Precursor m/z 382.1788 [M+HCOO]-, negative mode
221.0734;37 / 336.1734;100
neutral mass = 337.1802
formula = C17H24FN3O3
fragments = 336.1734 C17H23FN3O3-, 221.0734 C11H10FN2O2-
smiles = COC1CCCN(C(=O)NCCNC(=O)Cc2ccc(F)cc2)C1
instrument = Bruker timsTOF Pro 2
collision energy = 20 eV
ccs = 190.1
